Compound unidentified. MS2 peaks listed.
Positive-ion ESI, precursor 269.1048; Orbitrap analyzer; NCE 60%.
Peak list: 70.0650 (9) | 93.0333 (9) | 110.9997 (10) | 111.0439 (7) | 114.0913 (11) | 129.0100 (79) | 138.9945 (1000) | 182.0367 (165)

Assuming [M+H]+, subtracting the adduct gives 269.1048 - 1.0073 = 268.0975 Da for the neutral.
Mass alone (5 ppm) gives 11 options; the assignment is C13H17ClN2O2, error -1.2 ppm, RDBE 6.
Fragments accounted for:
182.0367 C9H9ClNO+, loss of morpholine (C4H9NO)
138.9945 C7H4ClO+, loss of C6H14N2O
Answer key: moclobemide (C13H17ClN2O2); SMILES O1CCN(CCNC(=O)c2ccc(Cl)cc2)CC1
